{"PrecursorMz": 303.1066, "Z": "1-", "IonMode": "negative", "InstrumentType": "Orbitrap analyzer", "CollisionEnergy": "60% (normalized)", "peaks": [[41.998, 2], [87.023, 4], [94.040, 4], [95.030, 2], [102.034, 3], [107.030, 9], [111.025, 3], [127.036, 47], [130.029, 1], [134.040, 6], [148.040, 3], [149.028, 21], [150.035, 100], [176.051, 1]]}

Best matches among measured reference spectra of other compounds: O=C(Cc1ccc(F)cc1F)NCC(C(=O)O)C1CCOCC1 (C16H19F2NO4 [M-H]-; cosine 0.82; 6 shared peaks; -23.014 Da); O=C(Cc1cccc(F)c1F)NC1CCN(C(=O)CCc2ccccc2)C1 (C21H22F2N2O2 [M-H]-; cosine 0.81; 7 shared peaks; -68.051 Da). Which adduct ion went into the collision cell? [M-H]-. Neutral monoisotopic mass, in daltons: 304.1136. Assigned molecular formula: C15H14F2N4O. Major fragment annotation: 134.040 C8H5FN-; 127.036 C7H5F2-; 107.030 C7H4F-. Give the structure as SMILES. O=C(Cc1ccc(F)cc1F)NC1CN(c2cnccn2)C1. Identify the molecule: 2-(2,4-difluorophenyl)-N-[1-(pyrazin-2-yl)azetidin-3-yl]acetamide.
